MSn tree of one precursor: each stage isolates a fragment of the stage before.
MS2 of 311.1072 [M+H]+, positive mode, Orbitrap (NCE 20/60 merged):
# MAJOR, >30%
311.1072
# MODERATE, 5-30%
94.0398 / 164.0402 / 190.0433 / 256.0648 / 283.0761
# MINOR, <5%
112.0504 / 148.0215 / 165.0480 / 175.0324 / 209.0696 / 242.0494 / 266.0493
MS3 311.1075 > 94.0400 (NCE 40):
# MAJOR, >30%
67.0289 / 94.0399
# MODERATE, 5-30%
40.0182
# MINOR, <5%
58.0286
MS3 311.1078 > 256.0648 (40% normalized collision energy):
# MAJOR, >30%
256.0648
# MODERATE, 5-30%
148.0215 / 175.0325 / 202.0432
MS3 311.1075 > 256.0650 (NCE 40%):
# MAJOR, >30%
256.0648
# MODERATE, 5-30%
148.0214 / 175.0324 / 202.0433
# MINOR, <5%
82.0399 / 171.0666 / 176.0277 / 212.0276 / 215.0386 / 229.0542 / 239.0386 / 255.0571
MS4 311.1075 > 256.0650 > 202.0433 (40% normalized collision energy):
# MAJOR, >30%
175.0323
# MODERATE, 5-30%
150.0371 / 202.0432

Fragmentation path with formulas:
C15H15N6S+ -(C3H5N)-> C12H10N5S+ -(C2H2N2)-> C10H8N3S+
1. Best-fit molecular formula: C15H14N6S
2. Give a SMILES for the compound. CCn1cnc2c(Nc3ccc4sc(C)nc4c3)ncnc21
3. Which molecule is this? 9-ethyl-N-(2-methyl-1,3-benzothiazol-5-yl)-9H-purin-6-amine
